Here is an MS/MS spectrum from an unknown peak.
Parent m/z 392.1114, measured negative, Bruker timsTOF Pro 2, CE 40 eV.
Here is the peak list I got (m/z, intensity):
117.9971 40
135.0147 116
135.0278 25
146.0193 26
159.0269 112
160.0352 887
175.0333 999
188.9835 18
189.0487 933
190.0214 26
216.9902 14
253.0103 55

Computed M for [M-H]-: 392.1114 + 1.0073 = 393.1187
141 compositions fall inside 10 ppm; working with C18H23N3O3S2 (+1.5 ppm; RDBE 9).
Identify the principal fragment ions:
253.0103 C10H9N2O2S2-, loss of C8H13NO
175.0333 C9H7N2S-, loss of C9H15NO3S
117.9971 C3H4NO2S-, loss of C15H18N2OS
Hence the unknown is n1nc(CS(=O)(=O)CC(=O)NC2CCC(C)CC2)sc1-c1ccccc1, corresponding to C18H23N3O3S2.
